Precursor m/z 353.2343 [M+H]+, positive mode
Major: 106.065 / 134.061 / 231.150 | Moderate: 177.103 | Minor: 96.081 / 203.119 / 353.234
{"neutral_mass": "352.2263", "formula": "C21H28N4O", "smiles": "CN(Cc1ccccn1)C1CCCN(Cc2ccc(C(N)=O)cc2)CC1", "instrument": "Bruker timsTOF Pro 2", "collision_energy": "stepped 20/40/60 eV", "ccs": "184.8"}
